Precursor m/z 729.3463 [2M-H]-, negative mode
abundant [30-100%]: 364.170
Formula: C18H27N3O3S
Instrument: Bruker timsTOF Pro 2
Collision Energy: stepped 20/40/60 eV
Ccs: 270.8
